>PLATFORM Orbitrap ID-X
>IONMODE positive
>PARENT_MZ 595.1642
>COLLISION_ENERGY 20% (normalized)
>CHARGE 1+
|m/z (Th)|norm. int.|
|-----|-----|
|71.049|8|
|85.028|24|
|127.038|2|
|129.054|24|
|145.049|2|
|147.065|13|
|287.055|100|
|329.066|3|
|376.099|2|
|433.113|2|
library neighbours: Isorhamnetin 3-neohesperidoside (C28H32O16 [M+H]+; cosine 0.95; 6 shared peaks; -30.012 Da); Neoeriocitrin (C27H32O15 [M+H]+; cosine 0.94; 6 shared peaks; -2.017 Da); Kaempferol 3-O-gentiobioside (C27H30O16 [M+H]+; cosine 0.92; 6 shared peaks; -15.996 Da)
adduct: [M+H]+
candidate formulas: C30H34ClF2O4PS (-0.5 ppm), C27H30O15 (-2.6 ppm), C27H30Cl2F2N6OS (+3.8 ppm), C15H31Cl2F3N8O9 (+4.4 ppm); 451 CHNOPSFCl formulas within 5 ppm
formula: C27H30O15
class: Phenylpropanoids and polyketides > Flavonoids
smiles: CC1OC(Oc2c(-c3ccc(O)cc3)oc3cc(O)cc(O)c3c2=O)C(OC2OC(CO)C(O)C(O)C2O)C(O)C1O
name: Kaempferol-3-O-glucosyl(1-2)rhamnoside
reported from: Ginkgo biloba
